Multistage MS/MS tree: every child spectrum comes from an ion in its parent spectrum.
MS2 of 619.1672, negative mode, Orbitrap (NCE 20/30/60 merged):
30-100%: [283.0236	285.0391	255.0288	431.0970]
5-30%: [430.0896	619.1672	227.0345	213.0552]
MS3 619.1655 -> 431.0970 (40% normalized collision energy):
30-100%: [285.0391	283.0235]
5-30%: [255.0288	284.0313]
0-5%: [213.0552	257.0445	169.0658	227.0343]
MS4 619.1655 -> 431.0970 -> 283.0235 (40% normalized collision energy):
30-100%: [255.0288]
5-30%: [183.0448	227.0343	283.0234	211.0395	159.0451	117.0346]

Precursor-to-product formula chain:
C29H31O15- -(C8H12O5)-> C21H19O10- -(C6H12O4)-> C15H7O6-
Which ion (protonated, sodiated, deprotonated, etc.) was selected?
[M-H]-
Identify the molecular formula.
C29H32O15
Class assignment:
Flavonoids / Flavonoid glycosides
Give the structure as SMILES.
CC(=O)OC1C(C)OC(Oc2c(-c3ccc(O)cc3)oc3cc(OC4OC(C)C(O)C(O)C4O)cc(O)c3c2=O)C(O)C1O
Reported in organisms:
Epimedium sutchuenense, Dryopteris crassirhizoma
